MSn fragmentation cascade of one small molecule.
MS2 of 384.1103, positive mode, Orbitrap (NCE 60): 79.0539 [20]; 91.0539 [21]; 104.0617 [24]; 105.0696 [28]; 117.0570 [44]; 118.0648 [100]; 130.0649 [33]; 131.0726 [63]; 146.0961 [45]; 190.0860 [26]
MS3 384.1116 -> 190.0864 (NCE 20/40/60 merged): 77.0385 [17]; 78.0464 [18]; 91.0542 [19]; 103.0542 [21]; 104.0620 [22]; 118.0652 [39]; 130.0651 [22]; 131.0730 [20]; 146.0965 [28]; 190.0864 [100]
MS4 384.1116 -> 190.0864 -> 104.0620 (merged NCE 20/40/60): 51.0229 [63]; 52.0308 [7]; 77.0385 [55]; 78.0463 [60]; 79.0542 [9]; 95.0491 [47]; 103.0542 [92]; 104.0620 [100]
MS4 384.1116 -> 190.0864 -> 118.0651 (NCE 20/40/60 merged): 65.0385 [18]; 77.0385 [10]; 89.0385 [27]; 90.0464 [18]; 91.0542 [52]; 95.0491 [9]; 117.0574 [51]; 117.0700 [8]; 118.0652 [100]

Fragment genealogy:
C20H19ClN3O3+ -(C9H7ClN2O)-> C11H12NO2+ -(C3H4NO2)-> C8H8+
C20H19ClN3O3+ -(C9H7ClN2O)-> C11H12NO2+ -(C3H4O2)-> C8H8N+
- Ion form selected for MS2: [M+H]+
- Assigned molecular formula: C20H18ClN3O3
- Any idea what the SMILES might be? CC(NC(=O)c1cc2cc(Cl)ccc2[nH]1)c1cccc(N2CCOC2=O)c1
